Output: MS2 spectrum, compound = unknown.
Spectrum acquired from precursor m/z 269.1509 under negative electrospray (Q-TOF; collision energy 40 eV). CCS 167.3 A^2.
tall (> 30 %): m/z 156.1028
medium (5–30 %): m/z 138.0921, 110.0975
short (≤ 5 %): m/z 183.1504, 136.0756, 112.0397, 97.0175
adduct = [M-H]-
formula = C13H22N2O4
smiles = CC(=O)N(C)CC(=O)N1CCCCC1CCC(=O)O
